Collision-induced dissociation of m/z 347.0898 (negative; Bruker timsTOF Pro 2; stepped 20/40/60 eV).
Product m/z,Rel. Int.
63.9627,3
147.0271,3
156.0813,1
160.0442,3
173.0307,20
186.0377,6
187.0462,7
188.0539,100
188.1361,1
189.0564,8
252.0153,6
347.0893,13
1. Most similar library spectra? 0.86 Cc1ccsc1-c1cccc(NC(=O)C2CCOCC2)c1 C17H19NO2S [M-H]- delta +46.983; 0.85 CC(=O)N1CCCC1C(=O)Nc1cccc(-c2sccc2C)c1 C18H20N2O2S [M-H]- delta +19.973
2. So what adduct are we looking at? [M-H]-
3. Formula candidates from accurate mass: C9H13F5N6O3 (+0.4 ppm), C17H20N2O2S2 (+1.3 ppm), C14H22Cl2N4S (+8.2 ppm); 107 CHNOPSFCl formulas within 10 ppm
4. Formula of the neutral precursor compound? C17H20N2O2S2
5. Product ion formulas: 252.0153 C11H10NO2S2-; 188.0539 C11H10NS-; 187.0462 C11H9NS-; 186.0377 C11H8NS-; 173.0307 C10H7NS-; 160.0442 C6H10NO2S-
6. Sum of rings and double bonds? 9
7. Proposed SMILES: Cc1nc(-c2ccccc2)sc1CS(=O)(=O)CCC(C)(C)C#N
